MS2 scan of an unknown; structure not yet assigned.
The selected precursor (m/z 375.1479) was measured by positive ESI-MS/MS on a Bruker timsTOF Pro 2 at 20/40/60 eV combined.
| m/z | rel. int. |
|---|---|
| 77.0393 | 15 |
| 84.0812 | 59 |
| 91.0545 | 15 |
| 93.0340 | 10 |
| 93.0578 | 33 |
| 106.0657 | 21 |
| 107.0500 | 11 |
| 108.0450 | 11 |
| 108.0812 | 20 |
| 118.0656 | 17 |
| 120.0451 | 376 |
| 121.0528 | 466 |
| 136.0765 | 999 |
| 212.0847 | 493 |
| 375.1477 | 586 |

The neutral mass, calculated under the [M+H]+ assumption, is 375.1479 - 1.0073 = 374.1406 Da.
Only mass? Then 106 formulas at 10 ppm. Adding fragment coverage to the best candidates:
C15H20F2N4O5 +1.2 ppm, 100%
C18H22N4O3S -1.7 ppm, 100%
C20H23ClN2O3 +2.4 ppm, 100%
Fragment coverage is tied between C20H23ClN2O3 and C15H20F2N4O5; the assignment is C20H23ClN2O3 (+2.4 ppm, RDBE 10).
Given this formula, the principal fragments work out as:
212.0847 C11H15ClNO+, loss of C9H9NO2
136.0765 C8H10NO+, loss of C12H14ClNO2
120.0451 C7H6NO+, loss of C13H18ClNO2
93.0578 C6H7N+, loss of C14H17ClNO3
84.0812 C5H10N+, loss of C15H14ClNO3; tetrahydropyridinium (piperidine type)
Which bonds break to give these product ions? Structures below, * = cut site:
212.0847 *N1CCC(Oc2ccccc2Cl)CC1
136.0765 *CNc1ccccc1OC
120.0451 *Nc1ccccc1OC
93.0578 *Nc1ccccc1*
The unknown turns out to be 1-[4-(2-chlorophenoxy)piperidin-1-yl]-2-[(2-methoxyphenyl)amino]ethan-1-one; its formula is C20H23ClN2O3 and its SMILES is c1(OC)ccccc1NCC(=O)N1CCC(Oc2ccccc2Cl)CC1.
